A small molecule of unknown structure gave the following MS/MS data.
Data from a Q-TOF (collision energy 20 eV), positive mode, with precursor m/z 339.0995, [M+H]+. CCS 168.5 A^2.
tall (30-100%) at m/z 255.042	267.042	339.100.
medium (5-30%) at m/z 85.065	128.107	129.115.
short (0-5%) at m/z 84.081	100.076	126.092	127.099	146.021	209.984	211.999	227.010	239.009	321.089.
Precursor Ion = C13H18F3N2O3S+
Neutral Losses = H2O (water) to 321.089
Formula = C13H17F3N2O3S
Rdbe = 5
Smiles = CCN(CC1CCCO1)S(=O)(=O)c1ccc(C(F)(F)F)nc1
